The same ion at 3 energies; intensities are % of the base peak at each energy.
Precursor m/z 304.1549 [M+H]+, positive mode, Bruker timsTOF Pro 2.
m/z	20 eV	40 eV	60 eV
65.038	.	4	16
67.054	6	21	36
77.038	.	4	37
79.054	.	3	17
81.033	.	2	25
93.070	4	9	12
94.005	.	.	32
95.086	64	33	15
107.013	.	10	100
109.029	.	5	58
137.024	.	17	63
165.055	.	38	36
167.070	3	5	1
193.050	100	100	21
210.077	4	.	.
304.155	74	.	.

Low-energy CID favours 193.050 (C10H9O4+), whereas high-energy CID favours 107.013 (C6H3O2+).
- Which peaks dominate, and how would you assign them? 193.050 C10H9O4+, 165.055 C9H9O3+, 137.024 C7H5O3+, 109.029 C6H5O2+, 107.013 C6H3O2+, 95.086 C7H11+, 93.070 C7H9+, 81.033 C5H5O+
- Based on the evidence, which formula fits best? C17H21NO4
- Assigned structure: COc1cc(C(=O)NC(C2CC2)C2CC2)cc2c1OCCO2
